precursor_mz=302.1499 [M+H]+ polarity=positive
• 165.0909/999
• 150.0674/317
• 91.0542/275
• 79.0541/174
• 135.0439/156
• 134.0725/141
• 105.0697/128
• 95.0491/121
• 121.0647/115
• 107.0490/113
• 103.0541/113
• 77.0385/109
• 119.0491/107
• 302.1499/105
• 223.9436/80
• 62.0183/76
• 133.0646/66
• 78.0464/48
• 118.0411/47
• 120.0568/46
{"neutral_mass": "301.1426", "formula": "C16H19N3O3", "fragments": "165.0909 C10H13O2+; 150.0674 C9H10O2+; 135.0439 C8H7O2+; 91.0542 C7H7+; 79.0541 C6H7+", "smiles": "COc1ccc(CCNC(=O)c2cncc(C)n2)cc1OC", "name": "N-[2-(3,4-dimethoxyphenyl)ethyl]-6-methylpyrazine-2-carboxamide", "instrument": "Orbitrap ID-X, MSn scans merged into one pseudo-MS2", "collision_energy": "stepped or merged NCE 20/30/40/60"}
